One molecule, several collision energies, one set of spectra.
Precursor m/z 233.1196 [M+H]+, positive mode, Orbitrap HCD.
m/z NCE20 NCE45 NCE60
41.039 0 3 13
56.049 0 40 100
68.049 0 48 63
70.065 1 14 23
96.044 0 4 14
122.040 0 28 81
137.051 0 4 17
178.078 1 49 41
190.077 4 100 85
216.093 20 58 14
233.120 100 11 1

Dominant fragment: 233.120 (C12H14FN4+) at low energy, 56.049 (C3H6N+) at high energy.
1. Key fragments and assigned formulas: 216.093 C12H11FN3+; 190.077 C10H9FN3+; 178.078 C9H9FN3+; 70.065 C4H8N+; 68.049 C4H6N+; 56.049 C3H6N+; 41.039 C3H5+
2. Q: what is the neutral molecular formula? C12H13FN4
3. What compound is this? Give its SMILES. NC1CCc2nnc(-c3ccccc3F)n2C1
